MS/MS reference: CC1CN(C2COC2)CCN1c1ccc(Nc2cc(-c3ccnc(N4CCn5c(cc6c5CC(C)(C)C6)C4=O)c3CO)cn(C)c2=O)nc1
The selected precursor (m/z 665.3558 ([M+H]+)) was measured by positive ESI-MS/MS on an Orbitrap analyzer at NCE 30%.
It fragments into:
S above 30% of base peak: m/z 647.3444 [C37H43N8O3+]
M 5-30%: m/z 218.1521 [C12H18N4+], 247.1548 [C13H19N4O+], 399.1815 [C24H23N4O2+], 665.3551 [C37H45N8O4+]
W below 5%: m/z 248.1623
